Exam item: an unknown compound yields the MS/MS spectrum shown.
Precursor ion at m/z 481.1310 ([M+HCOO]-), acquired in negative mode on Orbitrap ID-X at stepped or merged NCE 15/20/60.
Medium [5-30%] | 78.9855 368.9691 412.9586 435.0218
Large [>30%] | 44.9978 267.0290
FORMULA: C20H25ClN4O3S
CLASS: Organoheterocyclic compounds > Diazinanes > Piperazines
GROUPS: amide, aniline nitrogen, pyridine, piperazine, aryl chloride
SMILES: n1cc(C)cc(C)c1-c1cc(N2CCN(C(=O)CCS(C)(=O)=O)CC2)ncc1Cl
